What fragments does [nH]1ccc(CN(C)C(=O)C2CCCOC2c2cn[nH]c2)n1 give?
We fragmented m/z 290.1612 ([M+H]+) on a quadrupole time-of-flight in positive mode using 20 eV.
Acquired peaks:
81.0452,440 C4H5N2+ / 111.0445,128 C6H7O2+ / 112.0873,1000 C5H10N3+ / 138.0665,324 C6H8N3O+ / 151.0507,111 C7H7N2O2+ / 153.1027,167 C8H13N2O+ / 179.0818,748 C9H11N2O2+ / 290.1616,294 C14H20N5O2+
